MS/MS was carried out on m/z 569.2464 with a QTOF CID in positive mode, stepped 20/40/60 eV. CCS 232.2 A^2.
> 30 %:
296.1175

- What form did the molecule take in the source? [2M+Na]+
- Molecular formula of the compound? C15H16FN3O
- Can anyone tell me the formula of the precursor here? C30H32F2N6NaO2+
